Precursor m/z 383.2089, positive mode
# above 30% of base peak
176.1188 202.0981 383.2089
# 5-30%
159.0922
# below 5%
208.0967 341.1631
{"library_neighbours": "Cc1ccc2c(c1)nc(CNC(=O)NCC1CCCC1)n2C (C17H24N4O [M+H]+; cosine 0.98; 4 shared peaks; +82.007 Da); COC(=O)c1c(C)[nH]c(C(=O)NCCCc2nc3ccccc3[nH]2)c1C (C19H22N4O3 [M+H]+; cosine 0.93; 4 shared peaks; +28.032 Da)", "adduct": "[M+H]+", "candidate_formulas": "C21H26N4O3 (+3.0 ppm), C13H30N6O5S (+4.7 ppm), C14H31FN6OS2 (+8.2 ppm); 58 CHNOPSFCl formulas within 10 ppm", "formula": "C21H26N4O3", "precursor_ion": "C21H27N4O3+", "fragments": "202.0981 C11H12N3O+; 176.1188 C10H14N3+; 159.0922 C10H11N2+", "smiles": "Cc1[nH]c(C(=O)NCCCc2nc3ccccc3[nH]2)c(C)c1C(=O)OC(C)C", "instrument": "Bruker timsTOF Pro 2", "collision_energy": "20 eV", "ccs": "205.8"}
